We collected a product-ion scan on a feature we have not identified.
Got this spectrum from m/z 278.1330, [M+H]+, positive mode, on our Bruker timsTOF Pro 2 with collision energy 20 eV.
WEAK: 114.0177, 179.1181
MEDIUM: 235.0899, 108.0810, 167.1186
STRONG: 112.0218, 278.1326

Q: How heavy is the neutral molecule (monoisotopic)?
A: 277.1249
Q: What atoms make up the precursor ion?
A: C14H20N3OS+
Q: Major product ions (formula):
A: 235.0899 C12H15N2OS+, 167.1186 C9H15N2O+, 112.0218 C5H6NS+, 108.0810 C7H10N+
Q: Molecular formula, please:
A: C14H19N3OS
Q: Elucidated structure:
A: CN(CCc1nccs1)C(=O)C1(C#N)CCCCC1
Q: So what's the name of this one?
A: 1-cyano-N-methyl-N-[2-(1,3-thiazol-2-yl)ethyl]cyclohexane-1-carboxamide
